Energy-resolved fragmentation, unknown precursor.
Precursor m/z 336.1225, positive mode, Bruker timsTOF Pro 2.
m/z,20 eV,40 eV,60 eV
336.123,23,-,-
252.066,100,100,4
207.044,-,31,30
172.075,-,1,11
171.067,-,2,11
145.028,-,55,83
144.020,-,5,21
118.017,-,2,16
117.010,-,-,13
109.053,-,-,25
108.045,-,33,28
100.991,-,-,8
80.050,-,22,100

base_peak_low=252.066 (C10H11ClN5O+); base_peak_high=80.050 (C5H6N+)
So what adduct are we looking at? [M+H]+. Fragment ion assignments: 252.066 C10H11ClN5O+; 172.075 C11H10NO+; 145.028 C9H5O2+; 108.045 C6H6NO+; 80.050 C5H6N+. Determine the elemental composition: C15H18ClN5O2. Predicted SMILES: Nc1ncnc(NCc2ccnc(OC3CCOCC3)c2)c1Cl.
